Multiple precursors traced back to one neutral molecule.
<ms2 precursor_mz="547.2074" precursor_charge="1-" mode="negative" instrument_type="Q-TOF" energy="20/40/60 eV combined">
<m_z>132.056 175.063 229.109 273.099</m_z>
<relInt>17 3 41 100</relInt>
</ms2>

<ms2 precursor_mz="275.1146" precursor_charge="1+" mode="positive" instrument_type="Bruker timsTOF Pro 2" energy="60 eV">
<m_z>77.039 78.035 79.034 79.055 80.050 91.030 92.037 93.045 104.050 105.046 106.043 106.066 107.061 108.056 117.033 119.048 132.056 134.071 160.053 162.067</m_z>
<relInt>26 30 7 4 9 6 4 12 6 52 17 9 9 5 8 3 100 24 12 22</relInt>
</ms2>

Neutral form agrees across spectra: 274.1073 from 547.2074 as [2M-H]-, 274.1073 from 275.1146 as [M+H]+.
FORMULA	C13H14N4O3
FRAGMENTS	from the [2M-H]- precursor, 273.099 C13H13N4O3-; 229.109 C12H13N4O-; 132.056 C7H6N3-
SMILES	Cc1[nH]nc2ncc(C(=O)N3CCC(C(=O)O)C3)cc12
